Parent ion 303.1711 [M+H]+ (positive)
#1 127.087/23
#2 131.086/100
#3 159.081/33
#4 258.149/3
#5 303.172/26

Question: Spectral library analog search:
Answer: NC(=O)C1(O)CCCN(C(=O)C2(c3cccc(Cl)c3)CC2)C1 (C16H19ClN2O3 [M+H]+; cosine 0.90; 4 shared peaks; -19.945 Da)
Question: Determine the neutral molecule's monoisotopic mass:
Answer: 302.1630
Question: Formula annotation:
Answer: C17H22N2O3
Question: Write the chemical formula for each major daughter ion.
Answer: 258.149 C16H20NO2+, 159.081 C11H11O+, 131.086 C10H11+, 127.087 C6H11N2O+
Question: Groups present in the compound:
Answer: amide; alcohol; benzene ring; piperidine
Question: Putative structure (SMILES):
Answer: Cc1ccccc1C1(C(=O)N2CCCC(O)(C(N)=O)C2)CC1
Question: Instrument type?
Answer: Bruker timsTOF Pro 2
Question: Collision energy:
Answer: 20 eV
Question: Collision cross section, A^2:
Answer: 167.9
